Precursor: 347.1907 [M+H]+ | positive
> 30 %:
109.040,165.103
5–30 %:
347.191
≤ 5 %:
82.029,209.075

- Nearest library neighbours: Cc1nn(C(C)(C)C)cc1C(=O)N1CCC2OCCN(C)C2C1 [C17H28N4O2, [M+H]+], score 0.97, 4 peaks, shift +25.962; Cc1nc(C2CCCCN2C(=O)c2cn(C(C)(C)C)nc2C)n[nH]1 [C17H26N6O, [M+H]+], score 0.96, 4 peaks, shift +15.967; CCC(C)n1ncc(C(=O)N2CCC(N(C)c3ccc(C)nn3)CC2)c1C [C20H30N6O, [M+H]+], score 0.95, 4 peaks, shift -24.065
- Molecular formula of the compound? C18H26N4OS
- Sum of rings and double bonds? 8
- Propose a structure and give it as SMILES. Cc1cnc(C2CCN(C(=O)c3cn(C(C)(C)C)nc3C)CC2)s1
- MS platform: Bruker timsTOF Pro 2
- Energy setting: 20/40/60 eV combined
- CCS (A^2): 189.6
